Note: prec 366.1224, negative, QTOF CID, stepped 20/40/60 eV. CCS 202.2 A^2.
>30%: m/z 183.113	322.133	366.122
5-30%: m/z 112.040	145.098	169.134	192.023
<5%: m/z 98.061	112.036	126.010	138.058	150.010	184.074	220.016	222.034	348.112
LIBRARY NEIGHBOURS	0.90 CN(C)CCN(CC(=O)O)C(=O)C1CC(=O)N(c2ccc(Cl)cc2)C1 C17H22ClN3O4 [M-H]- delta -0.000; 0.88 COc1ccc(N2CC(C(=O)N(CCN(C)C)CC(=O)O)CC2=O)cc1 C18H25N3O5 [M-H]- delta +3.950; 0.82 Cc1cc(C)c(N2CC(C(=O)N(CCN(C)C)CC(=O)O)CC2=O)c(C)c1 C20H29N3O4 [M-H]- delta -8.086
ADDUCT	[M-H]-
CANDIDATE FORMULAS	C17H22ClN3O4 (-0.6 ppm), C11H24ClF2N3O6 (-6.8 ppm), C18H20ClF2N3O (+9.2 ppm); 90 CHNOPSFCl formulas within 10 ppm
FORMULA	C17H22ClN3O4
FRAGMENTS	348.112 C17H19ClN3O3-; 322.133 C16H21ClN3O2-; 192.023 C10H7ClNO-; 183.113 C9H15N2O2-; 169.134 C9H17N2O-; 150.010 C8H5ClN-; 145.098 C6H13N2O2-; 112.040 C5H6NO2-
NEUTRAL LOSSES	H2O (water) to 348.112; CO2 (carbon dioxide) to 322.133
SMILES	CN(C)CCN(CC(=O)O)C(=O)C1CC(=O)N(c2ccccc2Cl)C1
